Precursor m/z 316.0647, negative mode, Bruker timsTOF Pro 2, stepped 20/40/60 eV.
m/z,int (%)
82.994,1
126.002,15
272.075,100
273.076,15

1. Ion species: [M-H]-
2. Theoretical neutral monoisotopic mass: 317.0722
3. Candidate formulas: C16H15NO4S (-0.6 ppm), C11H15F4NO3S (+3.5 ppm), C8H14ClF2N5O4 (+5.5 ppm); 57 CHNOPSFCl formulas within 10 ppm
4. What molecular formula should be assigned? C16H15NO4S
5. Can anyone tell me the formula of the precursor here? C16H14NO4S-
6. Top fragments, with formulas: 272.075 C15H14NO2S-; 126.002 C5H4NOS-
7. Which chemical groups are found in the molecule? carboxylic acid; amide; benzene ring; thiophene
8. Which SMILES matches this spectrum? O=C(O)c1ccc(C(=O)NCC2CCOc3ccccc32)s1
